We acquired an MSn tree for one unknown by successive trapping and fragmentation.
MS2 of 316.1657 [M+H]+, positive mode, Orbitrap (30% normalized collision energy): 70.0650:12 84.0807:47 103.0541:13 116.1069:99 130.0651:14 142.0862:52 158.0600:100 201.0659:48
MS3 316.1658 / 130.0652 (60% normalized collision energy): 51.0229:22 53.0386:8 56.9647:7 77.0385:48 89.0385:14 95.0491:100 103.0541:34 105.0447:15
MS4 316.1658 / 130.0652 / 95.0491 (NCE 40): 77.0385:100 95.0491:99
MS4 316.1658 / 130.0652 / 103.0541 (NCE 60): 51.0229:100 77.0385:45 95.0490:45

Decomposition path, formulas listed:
C17H22N3O3+, minus C8H14N2O3 gives C9H8N+, minus CHN gives C8H7+
Formula: C17H21N3O3
Smiles: c1ccc(-c2nc(CNC(=O)N3CCCC(OC)C3)co2)cc1
